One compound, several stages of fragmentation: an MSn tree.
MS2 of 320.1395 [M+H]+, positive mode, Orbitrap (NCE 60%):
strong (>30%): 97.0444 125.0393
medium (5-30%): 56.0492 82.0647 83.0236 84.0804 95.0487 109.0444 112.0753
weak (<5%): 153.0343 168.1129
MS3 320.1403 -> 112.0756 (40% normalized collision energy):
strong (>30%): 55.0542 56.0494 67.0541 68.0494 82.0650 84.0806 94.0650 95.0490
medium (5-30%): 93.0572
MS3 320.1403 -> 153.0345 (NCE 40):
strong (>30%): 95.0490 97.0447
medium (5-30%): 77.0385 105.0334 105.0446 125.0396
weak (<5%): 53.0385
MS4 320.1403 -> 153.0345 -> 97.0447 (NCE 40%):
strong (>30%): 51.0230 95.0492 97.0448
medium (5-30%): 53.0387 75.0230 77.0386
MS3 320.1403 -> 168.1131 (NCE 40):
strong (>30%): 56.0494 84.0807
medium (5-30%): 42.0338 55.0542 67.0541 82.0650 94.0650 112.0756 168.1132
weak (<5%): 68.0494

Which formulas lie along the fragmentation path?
C16H19FN3O3+ -(C10H9FN2O2)-> C6H10NO+
C16H19FN3O3+ -(C8H13N3O)-> C8H6FO2+ -(C2O2)-> C6H6F+
C16H19FN3O3+ -(C8H5FO2)-> C8H14N3O+
So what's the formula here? C16H18FN3O3
Which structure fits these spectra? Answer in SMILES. Cc1noc(C2CCN(C(C(=O)O)c3ccccc3F)CC2)n1
